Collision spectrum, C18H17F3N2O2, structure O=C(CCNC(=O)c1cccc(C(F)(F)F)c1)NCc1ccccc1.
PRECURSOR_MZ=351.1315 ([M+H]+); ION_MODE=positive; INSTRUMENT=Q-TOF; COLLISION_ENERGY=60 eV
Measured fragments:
m/z	Rel. Int. [%]	annotation
173.0216	100.0	C8H4F3O+
145.0268	94.4	C7H4F3+
91.0547	73.9	C7H7+
190.0483	3.0	C8H7F3NO+
65.0387	2.5
